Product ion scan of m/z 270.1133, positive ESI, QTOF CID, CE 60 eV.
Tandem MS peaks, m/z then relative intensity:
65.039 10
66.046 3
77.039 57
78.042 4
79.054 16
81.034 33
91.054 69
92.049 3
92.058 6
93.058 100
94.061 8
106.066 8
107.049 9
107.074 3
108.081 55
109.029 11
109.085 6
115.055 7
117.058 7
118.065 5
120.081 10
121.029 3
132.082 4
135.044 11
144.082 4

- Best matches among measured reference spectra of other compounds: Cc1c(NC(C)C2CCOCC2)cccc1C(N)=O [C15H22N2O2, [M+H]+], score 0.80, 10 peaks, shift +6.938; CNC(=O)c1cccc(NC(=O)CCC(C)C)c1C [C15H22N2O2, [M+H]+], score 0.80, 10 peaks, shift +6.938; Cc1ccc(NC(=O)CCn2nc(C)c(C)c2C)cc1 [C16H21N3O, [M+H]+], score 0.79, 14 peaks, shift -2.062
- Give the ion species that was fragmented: [M+H]+
- Formulas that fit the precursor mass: C10H21Cl2N3O (-0.5 ppm), C16H15NO3 (+3.1 ppm), C8H19N3O5S (+5.5 ppm), C11H24ClNS2 (+8.0 ppm), C11H21F2NS2 (-8.6 ppm); 21 CHNOPSFCl formulas within 10 ppm
- Predicted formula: C16H15NO3
- Assign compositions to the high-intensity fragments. 93.058 C6H7N+; 91.054 C7H7+; 77.039 C6H5+
- Which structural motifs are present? amide; benzene ring
- Which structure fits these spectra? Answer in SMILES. Cc1cccc(NC(=O)C2COc3ccccc3O2)c1
